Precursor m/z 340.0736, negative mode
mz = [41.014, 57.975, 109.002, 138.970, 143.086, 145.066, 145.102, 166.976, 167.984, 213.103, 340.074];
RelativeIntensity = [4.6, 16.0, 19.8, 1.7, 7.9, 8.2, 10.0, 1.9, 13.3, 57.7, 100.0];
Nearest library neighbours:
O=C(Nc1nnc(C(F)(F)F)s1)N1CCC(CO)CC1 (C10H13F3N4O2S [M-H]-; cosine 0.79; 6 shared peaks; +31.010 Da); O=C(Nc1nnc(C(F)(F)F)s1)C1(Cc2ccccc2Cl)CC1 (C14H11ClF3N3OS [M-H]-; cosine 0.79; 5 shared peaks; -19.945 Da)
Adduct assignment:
[M-H]-
Identify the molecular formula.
C15H14F3N3OS
Parent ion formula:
C15H13F3N3OS-
Annotated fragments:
167.984 C3HF3N3S-; 145.102 C11H13-; 145.066 C10H9O-; 143.086 C11H11-
Q: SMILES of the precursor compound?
Cc1cc(C)cc(C2(C(=O)Nc3nnc(C(F)(F)F)s3)CC2)c1
Instrument:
Orbitrap ID-X
Collision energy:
stepped or merged NCE 20/45/60
